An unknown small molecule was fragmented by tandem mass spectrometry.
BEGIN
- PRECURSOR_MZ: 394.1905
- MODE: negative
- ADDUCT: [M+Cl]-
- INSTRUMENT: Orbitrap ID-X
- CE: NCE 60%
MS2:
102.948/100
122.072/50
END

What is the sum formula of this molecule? C20H29N3O3. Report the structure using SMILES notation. CCOc1ccc(N2CC(NC(=O)NC3CCCCC3C)CC2=O)cc1.
